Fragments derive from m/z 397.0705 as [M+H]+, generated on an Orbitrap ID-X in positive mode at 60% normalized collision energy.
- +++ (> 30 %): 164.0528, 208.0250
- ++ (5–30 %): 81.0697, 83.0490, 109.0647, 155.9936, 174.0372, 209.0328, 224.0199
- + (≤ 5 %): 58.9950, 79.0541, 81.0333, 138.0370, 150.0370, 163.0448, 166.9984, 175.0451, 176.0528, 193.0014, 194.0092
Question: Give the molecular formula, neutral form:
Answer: C17H20N2O3S3
Question: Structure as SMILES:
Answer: Cc1nc(-c2cc(S(=O)(=O)NC(C)Cc3ccco3)c(C)s2)sc1C
